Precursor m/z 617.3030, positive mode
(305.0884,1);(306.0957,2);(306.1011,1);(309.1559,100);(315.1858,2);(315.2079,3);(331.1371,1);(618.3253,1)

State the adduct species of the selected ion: [2M+H]+
Proposed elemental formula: C14H20N4O4
MS2 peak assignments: 309.1559 C14H21N4O4+
Instrument: Bruker timsTOF Pro 2
Collision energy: 20 eV
CCS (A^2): 237.1
